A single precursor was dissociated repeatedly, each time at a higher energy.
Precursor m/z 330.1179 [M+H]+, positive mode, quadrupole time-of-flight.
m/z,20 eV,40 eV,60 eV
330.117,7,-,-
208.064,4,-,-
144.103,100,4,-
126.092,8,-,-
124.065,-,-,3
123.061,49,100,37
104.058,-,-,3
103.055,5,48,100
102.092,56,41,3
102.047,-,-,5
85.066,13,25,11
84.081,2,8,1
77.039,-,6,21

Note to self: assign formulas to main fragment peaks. 144.103 C7H14NO2+, 123.061 C8H8F+, 102.092 C5H12NO+, 85.066 C5H9O+, 77.039 C6H5+
Deduce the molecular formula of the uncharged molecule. C15H20FNO4S
Annotation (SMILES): CC(c1cccc(F)c1)S(=O)(=O)CC(=O)NCC1CCCO1
